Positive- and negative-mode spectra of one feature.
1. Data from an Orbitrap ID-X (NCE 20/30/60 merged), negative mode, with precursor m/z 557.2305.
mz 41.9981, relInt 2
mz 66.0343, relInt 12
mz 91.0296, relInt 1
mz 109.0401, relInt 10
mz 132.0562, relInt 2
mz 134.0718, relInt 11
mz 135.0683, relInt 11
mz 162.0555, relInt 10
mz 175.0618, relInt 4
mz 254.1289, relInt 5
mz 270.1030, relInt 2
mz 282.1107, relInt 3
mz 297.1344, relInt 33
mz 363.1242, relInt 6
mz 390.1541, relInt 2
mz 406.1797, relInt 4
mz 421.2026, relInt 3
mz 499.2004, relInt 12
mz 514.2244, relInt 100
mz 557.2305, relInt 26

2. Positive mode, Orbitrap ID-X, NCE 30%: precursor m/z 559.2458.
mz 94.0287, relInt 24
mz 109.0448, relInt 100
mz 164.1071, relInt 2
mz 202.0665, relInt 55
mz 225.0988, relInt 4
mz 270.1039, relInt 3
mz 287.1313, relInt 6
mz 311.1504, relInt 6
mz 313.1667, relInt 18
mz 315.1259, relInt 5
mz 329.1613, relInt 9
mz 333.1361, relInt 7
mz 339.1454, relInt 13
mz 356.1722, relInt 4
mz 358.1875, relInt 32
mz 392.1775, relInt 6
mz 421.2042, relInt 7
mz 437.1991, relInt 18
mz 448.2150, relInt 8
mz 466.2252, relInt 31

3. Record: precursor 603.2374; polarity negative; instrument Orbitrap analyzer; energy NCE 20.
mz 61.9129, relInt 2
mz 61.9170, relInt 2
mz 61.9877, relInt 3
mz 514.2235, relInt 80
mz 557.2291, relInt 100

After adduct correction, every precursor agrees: 558.2378 from 557.2305 as [M-H]-, 558.2385 from 559.2458 as [M+H]+, 558.2392 from 603.2374 as [M+HCOO]-.
Formula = C30H31FN6O4
Fragments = from the [M+HCOO]- precursor, 557.2291 C30H30FN6O4-
Smiles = COc1c(C)cc(NC(=O)c2nn(Cc3ccc(F)cc3)c3c2CN(C(=O)c2ccc[nH]2)CC3(C)C(N)=O)cc1C
